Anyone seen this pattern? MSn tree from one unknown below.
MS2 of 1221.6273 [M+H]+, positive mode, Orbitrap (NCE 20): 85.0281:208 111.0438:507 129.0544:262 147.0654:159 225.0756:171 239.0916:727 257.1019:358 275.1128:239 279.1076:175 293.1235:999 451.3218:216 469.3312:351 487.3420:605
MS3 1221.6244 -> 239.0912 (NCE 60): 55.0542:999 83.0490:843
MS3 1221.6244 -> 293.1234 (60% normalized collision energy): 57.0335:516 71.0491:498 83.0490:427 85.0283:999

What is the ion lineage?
C59H97O26+ -(C47H82O21)-> C12H15O5+
C59H97O26+ -(C47H76O18)-> C12H21O8+
formula	C59H96O26
class	Terpene glycosides
np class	Terpenoids / Triterpenoids / Oleanane triterpenoids
smiles	CC1OC(OC2C(O)COC(OC3C(C)OC(OC4C(OC(=O)C56CCC(C)(C)CC5C5=CCC7C8(C)CC(O)C(OC9OC(C)C(O)C(O)C9O)C(C)(CO)C8CCC7(C)C5(C)CC6O)OC(C)C(O)C4O)C(O)C3O)C2O)C(O)C(O)C1O
